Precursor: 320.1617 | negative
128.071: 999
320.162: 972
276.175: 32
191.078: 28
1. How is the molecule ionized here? [M-H]-
2. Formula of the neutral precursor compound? C16H23N3O4
3. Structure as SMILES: O=C(O)C1CCCCN1C(=O)CCc1nc(C2CCCC2)no1
4. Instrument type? Bruker timsTOF Pro 2
5. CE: stepped 20/40/60 eV
6. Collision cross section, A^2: 196.8
